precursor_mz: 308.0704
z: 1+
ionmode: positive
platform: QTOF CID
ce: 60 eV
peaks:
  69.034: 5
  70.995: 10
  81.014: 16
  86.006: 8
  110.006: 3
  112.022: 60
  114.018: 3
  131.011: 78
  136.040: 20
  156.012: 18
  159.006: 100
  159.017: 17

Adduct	[M+H]+
Formula	C13H13N3O4S
Fragments	156.012 C6H6NO2S+, 136.040 C7H6NO2+, 112.022 C5H6NS+, 86.006 C3H4NS+
Smiles	CC(NC(=O)c1cc(C2CC2)on1)c1ncc(C(=O)O)s1
Name	2-{1-[(5-cyclopropyl-1,2-oxazol-3-yl)formamido]ethyl}-1,3-thiazole-5-carboxylic acid
